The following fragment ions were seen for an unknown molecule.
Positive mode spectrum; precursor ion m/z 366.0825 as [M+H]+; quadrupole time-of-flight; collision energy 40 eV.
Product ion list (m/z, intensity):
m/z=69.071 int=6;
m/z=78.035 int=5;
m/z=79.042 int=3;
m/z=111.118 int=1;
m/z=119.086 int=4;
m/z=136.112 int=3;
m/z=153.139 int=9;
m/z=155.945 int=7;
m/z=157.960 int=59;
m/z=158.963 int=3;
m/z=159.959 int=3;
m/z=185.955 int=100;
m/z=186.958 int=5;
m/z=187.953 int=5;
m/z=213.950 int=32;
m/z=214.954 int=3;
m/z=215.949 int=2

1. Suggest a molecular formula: C16H20BrN3O2
2. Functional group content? pyridine, aryl bromide
3. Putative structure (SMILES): CC1CC(C)CC(c2noc(Cn3cc(Br)ccc3=O)n2)C1
